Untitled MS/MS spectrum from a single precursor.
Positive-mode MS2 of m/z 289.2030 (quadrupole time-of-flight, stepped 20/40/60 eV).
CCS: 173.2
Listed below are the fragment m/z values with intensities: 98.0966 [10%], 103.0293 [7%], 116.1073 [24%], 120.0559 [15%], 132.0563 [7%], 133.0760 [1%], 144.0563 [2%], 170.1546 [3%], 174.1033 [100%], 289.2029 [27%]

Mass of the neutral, [M+H]+ basis: 289.2030 - 1.0073 = 288.1957 Da
Note: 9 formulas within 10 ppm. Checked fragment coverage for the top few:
C13H25FN4O2 -1.5 ppm, 87%
C16H24N4O +2.5 ppm, 100%
C14H29N2O2P -3.3 ppm, 95%
C15H29ClN2O -3.9 ppm, 95%
Chosen: C16H24N4O. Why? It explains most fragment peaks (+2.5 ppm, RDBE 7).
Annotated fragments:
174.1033 C10H12N3+, loss of C6H13NO
170.1546 C10H20NO+, loss of C6H5N3
132.0563 C7H6N3+, loss of C9H19NO
120.0559 C6H6N3+, loss of C10H19NO
116.1073 C6H14NO+, loss of C10H11N3
103.0293 C6H3N2+, loss of C10H22N2O
98.0966 C6H12N+, loss of C10H13N3O
What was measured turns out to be CC1CN(C(C)(C)CNc2ccc(C#N)cn2)CC(C)O1, i.e. C16H24N4O.
